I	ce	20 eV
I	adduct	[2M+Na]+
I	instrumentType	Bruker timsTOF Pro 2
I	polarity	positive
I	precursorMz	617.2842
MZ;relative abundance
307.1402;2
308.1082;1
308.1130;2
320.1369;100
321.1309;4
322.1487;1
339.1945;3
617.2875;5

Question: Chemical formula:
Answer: C17H19N3O2
Question: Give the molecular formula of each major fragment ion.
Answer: 320.1369 C17H19N3NaO2+
